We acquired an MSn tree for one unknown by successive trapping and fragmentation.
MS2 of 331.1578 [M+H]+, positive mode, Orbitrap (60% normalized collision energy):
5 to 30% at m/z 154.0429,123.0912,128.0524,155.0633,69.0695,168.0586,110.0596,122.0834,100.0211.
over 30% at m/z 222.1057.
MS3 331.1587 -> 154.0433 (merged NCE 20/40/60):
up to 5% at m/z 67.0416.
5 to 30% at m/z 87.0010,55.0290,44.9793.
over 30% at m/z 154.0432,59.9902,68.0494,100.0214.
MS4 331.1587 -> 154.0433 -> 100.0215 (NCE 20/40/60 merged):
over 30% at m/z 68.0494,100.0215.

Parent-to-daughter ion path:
C17H23N4OS+ -(C11H15NO)-> C6H8N3S+ -(C2H2N2)-> C4H6NS+
{"formula": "C17H22N4OS", "name": "4-{[1-(3-cyclopropyl-1,2,4-thiadiazol-5-yl)piperidin-4-yl]methoxy}-3-methylpyridine", "smiles": "C1CC1c1nsc(N2CCC(COc3ccncc3C)CC2)n1"}
